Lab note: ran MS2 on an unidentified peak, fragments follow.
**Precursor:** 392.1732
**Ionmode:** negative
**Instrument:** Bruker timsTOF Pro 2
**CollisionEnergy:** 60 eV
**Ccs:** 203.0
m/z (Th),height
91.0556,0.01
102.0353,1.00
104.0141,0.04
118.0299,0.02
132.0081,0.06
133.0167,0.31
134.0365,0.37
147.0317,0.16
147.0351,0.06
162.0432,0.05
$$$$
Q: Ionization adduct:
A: [M-H]-
Q: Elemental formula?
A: C21H23N5O3
Q: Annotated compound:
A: 2-[5-(3,4-dimethoxyphenyl)-2H-1,2,3,4-tetrazol-2-yl]-N-(1,2,3,4-tetrahydronaphthalen-1-yl)acetamide
Q: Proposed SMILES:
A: COc1ccc(-c2nnn(CC(=O)NC3CCCc4ccccc43)n2)cc1OC
